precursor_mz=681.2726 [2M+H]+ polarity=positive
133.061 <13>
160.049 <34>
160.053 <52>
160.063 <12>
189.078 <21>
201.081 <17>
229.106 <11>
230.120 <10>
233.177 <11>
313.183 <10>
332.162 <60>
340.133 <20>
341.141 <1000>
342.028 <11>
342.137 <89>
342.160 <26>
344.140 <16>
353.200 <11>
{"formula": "C18H17FN4O2", "smiles": "c1(F)ccc(OC2CCN(C(=O)c3cnc4c(c3)ncn4C)C2)cc1", "instrument": "Bruker timsTOF Pro 2", "collision_energy": "stepped 20/40/60 eV", "ccs": "257.2"}
